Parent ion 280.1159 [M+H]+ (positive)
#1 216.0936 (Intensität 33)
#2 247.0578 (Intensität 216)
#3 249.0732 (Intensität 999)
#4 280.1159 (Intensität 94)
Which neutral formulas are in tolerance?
C18H17NS (+1.6 ppm), C10H18F5NS (+2.2 ppm), C15H18FNOS (-2.5 ppm), C7H17ClF3N5O (+4.5 ppm); 11 CHNOPSFCl formulas within 5 ppm
Suggest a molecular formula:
C18H17NS
Main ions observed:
249.0732 C17H13S+; 247.0578 C17H11S+
Contained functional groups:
secondary amine, benzene ring
Best-matching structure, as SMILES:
CNCc1ccccc1Sc1cccc2ccccc12
Compound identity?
IFN alpha-IFNAR-IN-1
Which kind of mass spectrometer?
Orbitrap ID-X
CE:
15% (normalized)
